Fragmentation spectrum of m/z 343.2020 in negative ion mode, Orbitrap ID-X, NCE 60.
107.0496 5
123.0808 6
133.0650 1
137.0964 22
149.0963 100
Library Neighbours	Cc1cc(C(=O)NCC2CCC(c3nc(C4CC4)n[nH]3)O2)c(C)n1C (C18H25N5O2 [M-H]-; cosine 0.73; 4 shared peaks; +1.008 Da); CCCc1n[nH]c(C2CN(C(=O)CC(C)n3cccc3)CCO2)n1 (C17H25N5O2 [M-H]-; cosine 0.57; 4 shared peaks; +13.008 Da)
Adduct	[M-H]-
Formula	C20H28N2O3
Smiles	Cc1ccc(C(C)C)c(OCC(=O)NN=C2CC(=O)CC(C)(C)C2)c1
